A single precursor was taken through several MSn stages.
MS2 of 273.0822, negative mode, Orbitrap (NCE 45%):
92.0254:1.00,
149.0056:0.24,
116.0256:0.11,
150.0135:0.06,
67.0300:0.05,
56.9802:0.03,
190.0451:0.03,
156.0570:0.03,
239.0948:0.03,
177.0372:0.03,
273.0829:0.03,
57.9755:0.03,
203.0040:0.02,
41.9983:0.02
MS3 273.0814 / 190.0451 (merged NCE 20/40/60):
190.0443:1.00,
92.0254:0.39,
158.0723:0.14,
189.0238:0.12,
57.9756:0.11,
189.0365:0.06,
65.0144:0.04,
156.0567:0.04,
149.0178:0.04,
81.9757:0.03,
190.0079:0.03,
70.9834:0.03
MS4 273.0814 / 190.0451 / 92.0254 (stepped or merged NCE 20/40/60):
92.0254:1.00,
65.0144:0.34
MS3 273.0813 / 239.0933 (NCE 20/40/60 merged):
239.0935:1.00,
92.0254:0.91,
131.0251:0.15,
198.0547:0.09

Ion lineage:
C13H13N4OS-, minus H2S gives C13H11N4O-
Adduct: [M-H]-
Formula: C13H14N4OS
Proposed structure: C=CCN(C(=O)c1csc(-c2cnc[nH]2)n1)C1CC1
